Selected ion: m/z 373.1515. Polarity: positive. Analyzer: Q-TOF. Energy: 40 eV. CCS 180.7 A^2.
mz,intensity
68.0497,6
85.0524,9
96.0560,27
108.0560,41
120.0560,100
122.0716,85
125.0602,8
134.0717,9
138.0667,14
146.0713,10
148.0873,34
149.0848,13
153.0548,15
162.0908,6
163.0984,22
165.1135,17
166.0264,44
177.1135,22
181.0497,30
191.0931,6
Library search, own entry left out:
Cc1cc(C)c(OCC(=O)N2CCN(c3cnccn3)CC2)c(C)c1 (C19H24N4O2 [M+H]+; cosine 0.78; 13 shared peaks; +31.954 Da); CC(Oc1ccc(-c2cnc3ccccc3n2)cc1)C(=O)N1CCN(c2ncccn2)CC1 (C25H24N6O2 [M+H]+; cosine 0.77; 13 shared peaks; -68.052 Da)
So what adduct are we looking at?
[M+H]+
Which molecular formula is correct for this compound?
C18H20N4O5
Fragment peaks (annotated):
181.0497 C9H9O4+; 148.0873 C8H10N3+; 122.0716 C6H8N3+; 120.0560 C6H6N3+; 108.0560 C5H6N3+
SMILES:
COc1cc(C(=O)O)ccc1OCC(=O)N1CCN(c2ncccn2)CC1
